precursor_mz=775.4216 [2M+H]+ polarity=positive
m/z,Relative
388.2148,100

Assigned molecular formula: C20H26FN5O2. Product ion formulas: 388.2148 C20H27FN5O2+. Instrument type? Bruker timsTOF Pro 2. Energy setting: 20 eV. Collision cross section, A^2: 268.3.
